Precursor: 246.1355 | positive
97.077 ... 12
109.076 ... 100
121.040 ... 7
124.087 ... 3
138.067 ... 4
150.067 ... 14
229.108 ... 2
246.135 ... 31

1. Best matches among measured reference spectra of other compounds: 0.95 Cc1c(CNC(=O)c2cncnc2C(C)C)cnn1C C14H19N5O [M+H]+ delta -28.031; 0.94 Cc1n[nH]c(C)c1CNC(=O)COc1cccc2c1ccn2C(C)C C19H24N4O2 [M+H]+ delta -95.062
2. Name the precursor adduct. [M+H]+
3. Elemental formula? C12H15N5O
4. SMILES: Cc1ncncc1C(=O)NCc1cnn(C)c1C
5. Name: N-[(1,5-dimethyl-1H-pyrazol-4-yl)methyl]-4-methylpyrimidine-5-carboxamide
6. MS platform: Bruker timsTOF Pro 2
7. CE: 20 eV
8. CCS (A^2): 163.3
